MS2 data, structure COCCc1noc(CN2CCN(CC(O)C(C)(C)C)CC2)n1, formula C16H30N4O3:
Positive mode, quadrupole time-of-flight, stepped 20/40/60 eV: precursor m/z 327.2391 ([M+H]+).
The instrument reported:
mz,intensity,formula
70.0654,7,C4H8N+
83.0603,3,C4H7N2+
86.0601,5,C4H8NO+
97.0762,7,C5H9N2+
98.0839,34,C5H10N2+
100.0760,6,C5H10NO+
111.0919,4,C6H11N2+
113.1076,7,C6H13N2+
124.0997,4,C7H12N2+
143.1185,17,C7H15N2O+
199.1813,100,C11H23N2O+
327.2397,62,C16H31N4O3+
Ion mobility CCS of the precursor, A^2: 177.2
